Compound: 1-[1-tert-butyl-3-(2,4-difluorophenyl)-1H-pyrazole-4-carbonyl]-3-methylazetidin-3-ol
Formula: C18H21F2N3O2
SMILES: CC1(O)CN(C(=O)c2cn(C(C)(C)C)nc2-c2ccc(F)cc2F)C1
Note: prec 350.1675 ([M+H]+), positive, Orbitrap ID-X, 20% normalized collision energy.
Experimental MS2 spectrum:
ProductMz;norm. int.;annotation
207.0365;7;C10H5F2N2O+
263.0989;4;C14H13F2N2O+
272.1394;19;
294.1049;33;C14H14F2N3O2+
350.1670;100;C18H22F2N3O2+
